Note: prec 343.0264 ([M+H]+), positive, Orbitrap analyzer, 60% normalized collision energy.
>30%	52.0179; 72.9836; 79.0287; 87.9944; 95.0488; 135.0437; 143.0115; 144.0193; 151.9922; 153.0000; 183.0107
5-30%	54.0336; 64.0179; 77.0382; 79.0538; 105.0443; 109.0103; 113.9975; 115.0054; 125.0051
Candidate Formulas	C12H11ClN4O4S (+0.5 ppm), C12H10F4O5S (+1.8 ppm), C11H9F3O9 (-2.2 ppm), C14H12Cl2F4O (-3.0 ppm); 67 CHNOPSFCl formulas within 5 ppm
Formula	C12H11ClN4O4S
Fragments	183.0107 C8H7O3S+, 143.0115 C4H4ClN4+, 135.0437 C8H7O2+, 95.0488 C6H7O+, 79.0287 C4H3N2+
Smiles	COC(=O)c1ccccc1S(=O)(=O)NNc1ccc(Cl)nn1
